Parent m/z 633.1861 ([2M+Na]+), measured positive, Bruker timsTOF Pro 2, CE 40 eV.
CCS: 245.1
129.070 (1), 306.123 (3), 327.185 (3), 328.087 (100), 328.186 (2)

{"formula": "C12H14F3N3O3", "smiles": "COC1(C(F)(F)F)CN(C(=O)c2cc3n(n2)CCCO3)C1"}
